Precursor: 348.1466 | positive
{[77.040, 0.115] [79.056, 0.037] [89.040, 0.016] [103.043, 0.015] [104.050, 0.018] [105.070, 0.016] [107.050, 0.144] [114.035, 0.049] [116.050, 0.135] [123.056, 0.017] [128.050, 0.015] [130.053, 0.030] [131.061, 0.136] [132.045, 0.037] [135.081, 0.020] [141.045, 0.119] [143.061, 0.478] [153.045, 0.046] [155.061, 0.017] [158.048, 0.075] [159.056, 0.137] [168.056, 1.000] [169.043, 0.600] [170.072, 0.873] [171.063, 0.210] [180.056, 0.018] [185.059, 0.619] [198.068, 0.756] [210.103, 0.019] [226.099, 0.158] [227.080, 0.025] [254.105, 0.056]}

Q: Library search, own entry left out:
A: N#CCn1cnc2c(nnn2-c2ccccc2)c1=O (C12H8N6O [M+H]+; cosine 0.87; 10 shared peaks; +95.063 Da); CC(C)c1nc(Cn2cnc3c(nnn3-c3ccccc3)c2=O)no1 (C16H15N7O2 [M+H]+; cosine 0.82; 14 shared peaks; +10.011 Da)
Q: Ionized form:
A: [M+H]+
Q: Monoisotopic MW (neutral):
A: 347.1382
Q: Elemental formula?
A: C19H17N5O2
Q: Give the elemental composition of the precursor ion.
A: C19H18N5O2+
Q: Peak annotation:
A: 254.105 C13H12N5O+, 158.048 C7H4N5+, 107.050 C7H7O+, 79.056 C6H7+, 77.040 C6H5+
Q: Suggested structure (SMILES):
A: O=c1c2nnn(-c3ccccc3)c2ncn1CCCOc1ccccc1
Q: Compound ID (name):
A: 6-(3-phenoxypropyl)-3-phenyl-3H,6H,7H-[1,2,3]triazolo[4,5-d]pyrimidin-7-one
Q: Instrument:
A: Bruker timsTOF Pro 2
Q: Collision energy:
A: 40 eV
Q: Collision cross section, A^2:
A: 174.3
